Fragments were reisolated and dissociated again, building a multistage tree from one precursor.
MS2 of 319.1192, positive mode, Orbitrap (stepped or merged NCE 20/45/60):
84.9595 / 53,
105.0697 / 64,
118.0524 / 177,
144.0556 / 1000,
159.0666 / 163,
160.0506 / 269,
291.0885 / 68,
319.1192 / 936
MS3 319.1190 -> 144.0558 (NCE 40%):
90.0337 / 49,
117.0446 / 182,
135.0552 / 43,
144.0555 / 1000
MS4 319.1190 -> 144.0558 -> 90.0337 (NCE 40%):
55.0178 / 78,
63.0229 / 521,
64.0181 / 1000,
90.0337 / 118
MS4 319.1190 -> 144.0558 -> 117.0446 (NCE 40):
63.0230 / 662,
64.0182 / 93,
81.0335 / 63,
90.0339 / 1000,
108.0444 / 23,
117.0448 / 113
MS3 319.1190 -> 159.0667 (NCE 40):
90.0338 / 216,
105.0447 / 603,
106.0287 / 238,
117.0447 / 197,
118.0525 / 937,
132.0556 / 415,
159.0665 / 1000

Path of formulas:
C18H15N4O2+ -(C10H8O2)-> C8H7N4+
ADDUCT	[M+H]+
FORMULA	C18H14N4O2
SMILES	c1ccc2c(c1)OCCC2c1nc(-c2ccc3nc[nH]c3c2)no1
